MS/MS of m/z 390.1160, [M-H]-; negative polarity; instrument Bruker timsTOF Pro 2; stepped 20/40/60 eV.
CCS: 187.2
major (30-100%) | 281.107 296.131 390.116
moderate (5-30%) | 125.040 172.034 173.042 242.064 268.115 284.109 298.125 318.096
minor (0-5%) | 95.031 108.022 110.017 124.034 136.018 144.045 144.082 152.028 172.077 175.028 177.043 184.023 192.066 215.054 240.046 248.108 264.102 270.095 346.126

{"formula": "C20H19F2NO5", "smiles": "COc1ccc(C(=O)N2C(C(=O)O)CCC2c2ccccc2)cc1OC(F)F"}
